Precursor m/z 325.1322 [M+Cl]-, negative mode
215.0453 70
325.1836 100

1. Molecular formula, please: C16H22N2O3
2. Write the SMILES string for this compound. CC(C)(C)OC(=O)NC(CO)Cc1c[nH]c2ccccc12
3. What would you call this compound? Boc-d-tryptophanol
4. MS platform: Orbitrap ID-X
5. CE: NCE 15%
